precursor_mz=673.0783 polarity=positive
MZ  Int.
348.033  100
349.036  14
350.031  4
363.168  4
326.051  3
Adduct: [2M+Na]+
Neutral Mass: 325.0442
Formula: C14H15NO4S2
Instrument: Bruker timsTOF Pro 2
Collision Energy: stepped 20/40/60 eV
Ccs: 247.3
